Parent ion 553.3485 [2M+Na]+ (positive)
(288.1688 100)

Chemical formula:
C14H23N3O2
Label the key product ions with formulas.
288.1688 C14H23N3NaO2+
Instrument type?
Bruker timsTOF Pro 2
CE:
40 eV
CCS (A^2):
241.4
